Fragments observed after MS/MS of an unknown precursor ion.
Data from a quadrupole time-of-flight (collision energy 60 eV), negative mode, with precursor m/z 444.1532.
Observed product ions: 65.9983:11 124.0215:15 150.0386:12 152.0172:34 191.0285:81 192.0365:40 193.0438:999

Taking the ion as [M-H]-, the neutral mass is 444.1532 + 1.0073 = 445.1605 Da.
The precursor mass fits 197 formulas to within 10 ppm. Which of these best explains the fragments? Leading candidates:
C21H27N5O2S2 -0.3 ppm, 100%
C26H21F2N3O2 +0.7 ppm, 100%
C17H24FN5O8 -0.9 ppm, 100%
The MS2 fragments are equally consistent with C21H27N5O2S2 and with C26H21F2N3O2; C21H27N5O2S2 is the formula (-0.3 ppm, RDBE 11).
Subformula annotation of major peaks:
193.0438 C9H9N2OS-, loss of C12H17N3OS
191.0285 C9H7N2OS-, loss of C12H19N3OS
Observed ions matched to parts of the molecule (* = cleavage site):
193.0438 *Cc1nc2sc(C)c(C)c2c(=O)[nH]1
191.0285 *Cc1nc2sc(C)c(C)c2c(=O)[nH]1
Structure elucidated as Cc1sc2nc(CSC(C)C(=O)N3CCCCC3c3cnn(C)c3)[nH]c(=O)c2c1C; its formula is C21H27N5O2S2.
